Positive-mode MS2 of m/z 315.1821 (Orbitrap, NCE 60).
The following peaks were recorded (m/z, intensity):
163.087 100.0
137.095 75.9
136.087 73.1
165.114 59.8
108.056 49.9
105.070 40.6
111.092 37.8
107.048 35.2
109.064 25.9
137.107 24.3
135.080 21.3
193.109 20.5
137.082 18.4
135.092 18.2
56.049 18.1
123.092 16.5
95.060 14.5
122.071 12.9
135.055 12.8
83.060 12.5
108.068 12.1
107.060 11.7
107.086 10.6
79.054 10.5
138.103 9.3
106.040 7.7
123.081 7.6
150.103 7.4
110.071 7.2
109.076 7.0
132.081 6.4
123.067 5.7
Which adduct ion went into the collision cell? [M+H]+
Main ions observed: 165.114 C8H13N4+, 163.087 C9H11N2O+, 137.095 C7H11N3+, 136.087 C7H10N3+, 108.056 C5H6N3+
Peak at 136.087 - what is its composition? C7H10N3+
Which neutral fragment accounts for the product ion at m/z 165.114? C9H10O2
From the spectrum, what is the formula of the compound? C17H22N4O2
Unsaturation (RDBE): 9
Can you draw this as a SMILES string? O(CC(=O)NN=Cc1cn(CC)nc1C)c1cccc(C)c1C
